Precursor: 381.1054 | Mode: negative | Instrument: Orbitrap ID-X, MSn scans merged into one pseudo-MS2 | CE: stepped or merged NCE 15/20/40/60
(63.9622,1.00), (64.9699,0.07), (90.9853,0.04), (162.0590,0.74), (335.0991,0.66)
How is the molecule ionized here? [M+HCOO]-
exact_mass_neutral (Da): 336.1068
Formula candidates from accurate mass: C12H18F2N4O3S (+1.3 ppm), C16H26Cl2OS (-2.8 ppm), C15H14F6N2 (+3.2 ppm), C15H12N8O2 (-3.3 ppm); 45 CHNOPSFCl formulas within 5 ppm
Formula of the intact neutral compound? C12H18F2N4O3S
Determine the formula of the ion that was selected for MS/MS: C13H19F2N4O5S-
Main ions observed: 335.0991 C12H17F2N4O3S-, 162.0590 C6H12NO2S-, 90.9853 C2H3O2S-, 64.9699 HO2S-, 63.9622 O2S-
Loss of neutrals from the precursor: CH2O2 (formic acid from the adduct) to 335.0991
SMILES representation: CC1CCN(C(=O)Nc2cnn(CC(F)F)c2)CCS1(=O)=O
